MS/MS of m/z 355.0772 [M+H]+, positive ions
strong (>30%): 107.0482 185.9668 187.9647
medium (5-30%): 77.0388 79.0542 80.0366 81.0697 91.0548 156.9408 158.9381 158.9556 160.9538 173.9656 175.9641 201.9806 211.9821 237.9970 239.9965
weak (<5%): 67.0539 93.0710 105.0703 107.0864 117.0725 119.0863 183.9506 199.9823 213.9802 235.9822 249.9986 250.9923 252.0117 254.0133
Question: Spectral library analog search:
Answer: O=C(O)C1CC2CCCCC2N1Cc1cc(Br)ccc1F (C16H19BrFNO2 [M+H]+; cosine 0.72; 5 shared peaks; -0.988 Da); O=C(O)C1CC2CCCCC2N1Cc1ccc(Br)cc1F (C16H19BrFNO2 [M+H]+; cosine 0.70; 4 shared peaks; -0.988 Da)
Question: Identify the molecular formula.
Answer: C14H19BrN4O2
Question: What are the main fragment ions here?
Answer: 185.9668 C5H5BrN3+, 158.9556 C4H4BrN2+, 156.9408 C4H2BrN2+, 107.0482 C7H7O+, 91.0548 C7H7+, 81.0697 C6H9+, 79.0542 C6H7+, 77.0388 C6H5+
Question: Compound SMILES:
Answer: O=C(N)C1CCOC1C1CCN(c2ncc(Br)cn2)CC1
Question: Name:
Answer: (2R,3S)-2-[1-(5-bromopyrimidin-2-yl)piperidin-4-yl]oxolane-3-carboxamide
Question: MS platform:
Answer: Bruker timsTOF Pro 2
Question: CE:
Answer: 60 eV
Question: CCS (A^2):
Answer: 168.2
